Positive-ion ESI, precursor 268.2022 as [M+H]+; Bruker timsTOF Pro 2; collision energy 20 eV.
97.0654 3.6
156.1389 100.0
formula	C14H25N3O2
smiles	CC(C)NC(c1nc(C(C)C)no1)C1CCOCC1
